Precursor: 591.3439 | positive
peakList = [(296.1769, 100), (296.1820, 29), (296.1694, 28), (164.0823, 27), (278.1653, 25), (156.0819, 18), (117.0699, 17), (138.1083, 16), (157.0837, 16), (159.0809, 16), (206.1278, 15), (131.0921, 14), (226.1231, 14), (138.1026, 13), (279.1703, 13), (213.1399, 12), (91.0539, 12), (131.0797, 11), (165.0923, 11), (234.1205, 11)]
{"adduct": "[2M+H]+", "neutral_mass": "295.1685", "formula": "C18H21N3O", "precursor_ion": "C36H43N6O2+", "fragments": "296.1769 C18H22N3O+; 278.1653 C18H20N3+; 164.0823 C8H10N3O+", "groups": "amide, benzene ring, pyrazole", "smiles": "Cc1c(C2CC2)n[nH]c1NC(=O)C1(Cc2ccccc2)CC1", "name": "1-benzyl-N-(3-cyclopropyl-4-methyl-1H-pyrazol-5-yl)cyclopropane-1-carboxamide", "instrument": "Bruker timsTOF Pro 2", "collision_energy": "60 eV", "ccs": "251.4"}
